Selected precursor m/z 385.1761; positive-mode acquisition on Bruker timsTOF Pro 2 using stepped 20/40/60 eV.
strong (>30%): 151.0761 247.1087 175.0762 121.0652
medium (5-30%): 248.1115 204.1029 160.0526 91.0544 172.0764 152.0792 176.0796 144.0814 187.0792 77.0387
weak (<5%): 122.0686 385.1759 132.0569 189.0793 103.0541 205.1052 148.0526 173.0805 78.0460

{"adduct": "[M+H]+", "formula": "C21H24N2O5", "smiles": "COc1ccc(CN2C(=O)NC3CC2(C)Oc2c(OC)cccc23)c(OC)c1"}
